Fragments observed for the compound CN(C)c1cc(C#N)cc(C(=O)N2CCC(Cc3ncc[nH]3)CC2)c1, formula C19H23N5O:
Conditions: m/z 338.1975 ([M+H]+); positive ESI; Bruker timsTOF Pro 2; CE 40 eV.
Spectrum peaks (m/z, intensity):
m/z            интенсивность
-----------------------------
104.0502       3
118.0655       7
128.0500       2
130.0531       6
145.0767       100
149.1078       4
173.0717       90
338.1979       5
Collision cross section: 188.3
